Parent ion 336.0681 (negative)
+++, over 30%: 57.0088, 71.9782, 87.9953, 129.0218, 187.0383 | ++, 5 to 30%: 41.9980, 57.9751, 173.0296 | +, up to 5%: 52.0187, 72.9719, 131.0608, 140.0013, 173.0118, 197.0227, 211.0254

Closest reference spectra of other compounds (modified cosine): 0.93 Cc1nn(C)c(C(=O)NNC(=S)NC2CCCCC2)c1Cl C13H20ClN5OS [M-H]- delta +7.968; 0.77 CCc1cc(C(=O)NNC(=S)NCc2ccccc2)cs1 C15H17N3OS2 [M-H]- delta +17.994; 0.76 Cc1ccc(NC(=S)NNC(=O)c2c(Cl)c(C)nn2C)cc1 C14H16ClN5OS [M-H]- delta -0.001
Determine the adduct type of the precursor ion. [M-H]-
Possible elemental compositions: C8H17F2N3O7S (-0.4 ppm), C14H16ClN5OS (-3.1 ppm), C13H13FN5O3P (+4.1 ppm); 45 CHNOPSFCl formulas within 5 ppm
What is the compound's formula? C14H16ClN5OS
Which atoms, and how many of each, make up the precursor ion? C14H15ClN5OS-
Fragment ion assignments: 187.0383 C6H8ClN4O-; 129.0218 C5H6ClN2-; 71.9782 CN2S-; 57.9751 CNS-; 57.0088 CHN2O-
Which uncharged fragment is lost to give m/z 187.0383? C8H7NS
Write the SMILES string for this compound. Cc1nn(C)c(C(=O)NNC(=S)NCc2ccccc2)c1Cl
Instrument: Orbitrap ID-X
Collision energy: NCE 60
